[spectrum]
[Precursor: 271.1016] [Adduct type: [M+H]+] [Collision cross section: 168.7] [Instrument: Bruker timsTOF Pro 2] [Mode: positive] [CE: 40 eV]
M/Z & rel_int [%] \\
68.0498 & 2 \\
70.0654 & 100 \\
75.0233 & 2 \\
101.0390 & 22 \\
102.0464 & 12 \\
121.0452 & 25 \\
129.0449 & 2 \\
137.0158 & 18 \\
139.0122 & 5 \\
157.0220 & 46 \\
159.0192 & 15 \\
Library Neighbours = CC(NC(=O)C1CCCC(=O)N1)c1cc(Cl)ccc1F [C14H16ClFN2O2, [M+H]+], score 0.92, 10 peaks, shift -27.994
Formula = C13H16ClFN2O
Diagnostic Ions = 70.0654 = pyrrolinium (proline/pyrrolidine immonium)
Smiles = CC(NC(=O)C1CCCN1)c1ccc(Cl)c(F)c1
Name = N-[1-(4-chloro-3-fluorophenyl)ethyl]pyrrolidine-2-carboxamide
